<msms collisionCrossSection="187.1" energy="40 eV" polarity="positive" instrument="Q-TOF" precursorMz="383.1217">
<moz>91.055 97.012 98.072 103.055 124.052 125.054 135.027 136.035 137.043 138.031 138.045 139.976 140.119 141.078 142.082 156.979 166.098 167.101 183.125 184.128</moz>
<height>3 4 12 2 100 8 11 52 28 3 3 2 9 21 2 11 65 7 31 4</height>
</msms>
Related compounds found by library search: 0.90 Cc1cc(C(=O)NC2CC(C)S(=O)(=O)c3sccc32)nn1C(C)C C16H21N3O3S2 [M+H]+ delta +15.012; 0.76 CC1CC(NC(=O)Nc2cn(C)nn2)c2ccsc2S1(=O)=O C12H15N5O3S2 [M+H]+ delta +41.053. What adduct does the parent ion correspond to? [M+H]+. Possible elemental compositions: C16H22N4O3S2 (+2.9 ppm), C14H19FN8S2 (-3.6 ppm), C18H20ClF5O (+5.6 ppm); 153 CHNOPSFCl formulas within 10 ppm. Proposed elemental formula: C16H22N4O3S2. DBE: 8. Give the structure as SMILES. Cc1cc(NC(=O)NC2CC(C)S(=O)(=O)c3sccc32)nn1C(C)C.
